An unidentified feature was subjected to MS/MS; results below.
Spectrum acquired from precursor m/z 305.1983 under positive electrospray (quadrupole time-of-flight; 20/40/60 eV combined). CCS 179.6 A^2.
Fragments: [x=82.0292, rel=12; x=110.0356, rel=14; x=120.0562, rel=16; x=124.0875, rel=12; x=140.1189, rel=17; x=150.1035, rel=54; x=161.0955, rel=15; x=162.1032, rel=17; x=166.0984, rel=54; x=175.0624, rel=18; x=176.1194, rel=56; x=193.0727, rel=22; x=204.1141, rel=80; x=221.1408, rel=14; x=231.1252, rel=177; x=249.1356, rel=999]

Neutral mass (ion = [M+H]+): 305.1983 - 1.0073 = 304.1910 Da.
A 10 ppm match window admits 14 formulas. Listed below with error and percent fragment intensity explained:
C13H25FN4O3 -0.1 ppm, 99%
C14H29N2O3P -1.8 ppm, 99%
C15H29ClN2O2 -2.4 ppm, 98%
C16H24N4O2 +3.6 ppm, 100%
C9H21FN10O +8.7 ppm, 99%
On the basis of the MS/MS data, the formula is C16H24N4O2 (+3.6 ppm; 7 rings and double bonds).
The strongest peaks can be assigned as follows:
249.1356 C12H17N4O2+, loss of butene (C4H8)
231.1252 C12H15N4O+, loss of C4H10O
204.1141 C11H14N3O+, loss of C5H11NO
176.1194 C10H14N3+, loss of C6H11NO2
166.0984 C8H12N3O+, loss of C8H13NO
150.1035 C8H12N3+, loss of C8H13NO2
Taken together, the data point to Cc1cnoc1C(=O)Nc1cc(C(C)(C)C)nn1C(C)(C)C (C16H24N4O2).
